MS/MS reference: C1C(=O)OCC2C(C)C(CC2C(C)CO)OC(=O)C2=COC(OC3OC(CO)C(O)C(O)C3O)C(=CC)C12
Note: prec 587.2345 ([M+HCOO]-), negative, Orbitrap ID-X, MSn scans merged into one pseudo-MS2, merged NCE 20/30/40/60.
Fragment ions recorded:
strong (>30%): 44.9978 [CHO2-] 93.0345 [C6H5O-] 139.0035 [C6H3O4-] 309.1324 [C16H21O6-] 379.1739 [C20H27O7-]
medium (5-30%): 69.0343 [C4H5O-] 92.9981 [C5HO2-] 95.0137 [C5H3O2-] 111.0087 [C5H3O3-] 121.0294 [C7H5O2-] 179.0555 [C6H11O6-] 309.1690 [C17H25O5-]
